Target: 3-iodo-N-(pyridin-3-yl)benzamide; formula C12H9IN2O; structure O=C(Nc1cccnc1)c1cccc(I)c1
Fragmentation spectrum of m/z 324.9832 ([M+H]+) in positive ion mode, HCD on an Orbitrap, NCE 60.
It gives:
(68.0495 6)
(94.0415 10)
(95.0606 11) <C5H7N2+>
(96.0446 100)
(104.0259 7) <C7H4O+>
(121.0400 19) <C6H5N2O+>
(169.0769 10) <C11H9N2+>
(197.0718 7) <C12H9N2O+>
(198.0797 42) <C12H10N2O+>
(220.9471 21)
